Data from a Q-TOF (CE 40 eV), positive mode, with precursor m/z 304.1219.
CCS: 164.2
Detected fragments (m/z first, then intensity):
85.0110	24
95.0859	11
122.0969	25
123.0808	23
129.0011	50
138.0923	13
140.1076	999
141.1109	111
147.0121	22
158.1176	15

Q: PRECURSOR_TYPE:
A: [M+H]+
Q: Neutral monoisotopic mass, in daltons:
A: 303.1140
Q: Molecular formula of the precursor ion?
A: C13H22NO5S+
Q: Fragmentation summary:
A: 140.1076 C8H14NO+, 129.0011 C5H5O2S+
Q: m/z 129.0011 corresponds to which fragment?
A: C5H5O2S+
Q: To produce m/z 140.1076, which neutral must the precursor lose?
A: C5H8O4S
Q: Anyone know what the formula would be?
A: C13H21NO5S
Q: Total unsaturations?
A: 4
Q: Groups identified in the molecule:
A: carboxylic acid; amide; sulfone; piperidine
Q: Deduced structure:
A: O=C(O)CCC1CCCCN1C(=O)C1CCS(=O)(=O)C1
